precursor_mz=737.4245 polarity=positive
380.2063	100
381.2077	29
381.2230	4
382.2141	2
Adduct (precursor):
[2M+Na]+
Formula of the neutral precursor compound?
C19H27N5O2
Determine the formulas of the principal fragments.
380.2063 C19H27N5NaO2+
MS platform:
Bruker timsTOF Pro 2
CE:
20 eV
Collision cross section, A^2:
270.7
